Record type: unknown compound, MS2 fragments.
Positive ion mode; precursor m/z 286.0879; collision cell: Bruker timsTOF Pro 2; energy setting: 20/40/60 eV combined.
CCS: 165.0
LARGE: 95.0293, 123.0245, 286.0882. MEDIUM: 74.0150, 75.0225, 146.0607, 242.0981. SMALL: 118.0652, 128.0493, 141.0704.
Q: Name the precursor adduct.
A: [M+H]+
Q: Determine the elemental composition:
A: C16H12FNO3
Q: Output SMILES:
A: C(=O)(O)c1ccc2c(c1)CCN2C(=O)c1cccc(F)c1
